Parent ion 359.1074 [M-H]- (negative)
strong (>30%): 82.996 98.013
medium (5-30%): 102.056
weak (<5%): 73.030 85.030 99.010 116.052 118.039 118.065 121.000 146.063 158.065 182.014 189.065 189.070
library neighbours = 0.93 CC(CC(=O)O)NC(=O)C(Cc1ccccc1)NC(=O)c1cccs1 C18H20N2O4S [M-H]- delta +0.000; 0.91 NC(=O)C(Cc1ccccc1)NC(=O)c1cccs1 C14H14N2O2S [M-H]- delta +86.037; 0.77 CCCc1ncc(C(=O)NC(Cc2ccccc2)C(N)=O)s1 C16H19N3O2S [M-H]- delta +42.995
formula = C18H20N2O4S
name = 2-methyl-3-{3-phenyl-2-[(thiophen-2-yl)formamido]propanamido}propanoic acid
smiles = C(=O)(O)C(C)CNC(=O)C(Cc1ccccc1)NC(=O)c1cccs1
instrument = Bruker timsTOF Pro 2
collision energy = 60 eV
ccs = 183.8
